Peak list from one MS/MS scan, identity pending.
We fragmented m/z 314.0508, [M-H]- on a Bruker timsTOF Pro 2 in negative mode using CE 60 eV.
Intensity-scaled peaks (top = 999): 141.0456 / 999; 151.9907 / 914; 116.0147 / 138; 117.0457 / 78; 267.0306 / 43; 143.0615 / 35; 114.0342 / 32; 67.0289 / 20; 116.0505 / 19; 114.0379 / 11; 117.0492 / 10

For [M-H]- the neutral molecule weighs 314.0508 + 1.0073 = 315.0581.
Of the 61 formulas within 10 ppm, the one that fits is C16H11ClFN3O (+1.9 ppm, RDBE 12).
My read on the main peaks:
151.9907 C7H3ClNO-, loss of C9H7FN2
143.0615 C9H7N2-, loss of C7H3ClFNO
141.0456 C9H5N2-, loss of C7H5ClFNO
116.0147 C7H2NO-, loss of C9H8ClFN2
Pieces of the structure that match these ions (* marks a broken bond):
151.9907 *C(=O)Nc1ccc(Cl)cc1*
143.0615 *c1ccc(-n2cccn2)cc1
141.0456 *c1ccc(-n2cccn2)cc1
116.0147 *NC(=O)c1ccc(*)cc1
Identified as N-(4-chloro-2-fluorophenyl)-4-(1H-pyrazol-1-yl)benzamide (C16H11ClFN3O); SMILES: O=C(Nc1ccc(Cl)cc1F)c1ccc(-n2cccn2)cc1
